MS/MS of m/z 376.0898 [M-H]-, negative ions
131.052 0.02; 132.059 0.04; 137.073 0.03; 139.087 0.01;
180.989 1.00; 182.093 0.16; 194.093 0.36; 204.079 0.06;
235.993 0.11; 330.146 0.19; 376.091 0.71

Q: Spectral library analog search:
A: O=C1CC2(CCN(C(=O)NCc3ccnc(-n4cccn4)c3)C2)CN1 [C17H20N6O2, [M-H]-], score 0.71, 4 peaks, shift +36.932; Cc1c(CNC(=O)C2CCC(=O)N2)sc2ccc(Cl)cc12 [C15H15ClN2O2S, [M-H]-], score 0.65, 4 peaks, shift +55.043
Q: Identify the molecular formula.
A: C18H20ClN3O2S
Q: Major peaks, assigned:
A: 194.093 C9H12N3O2-, 182.093 C8H12N3O2-, 180.989 C9H6ClS-
Q: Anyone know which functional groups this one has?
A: lactam, urea, benzene ring, pyrrolidine, thiophene, aryl chloride
Q: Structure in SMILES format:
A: Cc1c(CNC(=O)N2CCC3(CNC(=O)C3)C2)sc2ccc(Cl)cc12
Q: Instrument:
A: Bruker timsTOF Pro 2
Q: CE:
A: 20/40/60 eV combined
Q: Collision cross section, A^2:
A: 195.0
